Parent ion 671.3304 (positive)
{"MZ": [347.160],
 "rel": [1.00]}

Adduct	[2M+Na]+
Formula	C17H20N6O
Fragments	347.160 C17H20N6NaO+
Instrument	Bruker timsTOF Pro 2
Collision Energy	60 eV
Ccs	275.4
